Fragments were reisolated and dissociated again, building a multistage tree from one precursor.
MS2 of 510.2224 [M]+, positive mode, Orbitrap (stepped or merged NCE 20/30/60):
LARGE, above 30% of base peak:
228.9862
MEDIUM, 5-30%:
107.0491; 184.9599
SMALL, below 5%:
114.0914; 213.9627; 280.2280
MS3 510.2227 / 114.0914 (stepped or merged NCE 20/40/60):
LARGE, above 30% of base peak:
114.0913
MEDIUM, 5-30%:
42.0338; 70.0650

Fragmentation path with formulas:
C26H41BrNO4+, minus C20H29BrO3 gives C6H12NO+
Question: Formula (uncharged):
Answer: C26H41BrNO4+
Question: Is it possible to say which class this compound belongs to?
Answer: Lipids and lipid-like molecules > Prenol lipids > Monoterpenoids
Question: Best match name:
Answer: Pinaverium
Question: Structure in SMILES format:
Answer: COc1cc(Br)c(C[N+]2(CCOCCC3CCC4CC3C4(C)C)CCOCC2)cc1OC
